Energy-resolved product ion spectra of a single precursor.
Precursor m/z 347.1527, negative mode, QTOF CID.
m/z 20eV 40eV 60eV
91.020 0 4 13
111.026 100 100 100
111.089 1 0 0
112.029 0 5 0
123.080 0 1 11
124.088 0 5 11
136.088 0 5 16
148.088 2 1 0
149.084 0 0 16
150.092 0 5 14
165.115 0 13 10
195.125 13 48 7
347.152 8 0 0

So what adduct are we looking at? [M-H]-
Annotated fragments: 195.125 C9H15N4O-; 165.115 C8H13N4-; 150.092 C9H12NO-; 149.084 C7H9N4-; 136.088 C7H10N3-; 124.088 C6H10N3-; 111.026 C6H4FO-
Write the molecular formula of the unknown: C17H21FN4O3
Compound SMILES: C1(c2nc(CCC)n[nH]2)CN(C(=O)COc2ccccc2F)CCO1
Which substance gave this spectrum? 2-(2-fluorophenoxy)-1-[2-(3-propyl-1H-1,2,4-triazol-5-yl)morpholin-4-yl]ethan-1-one
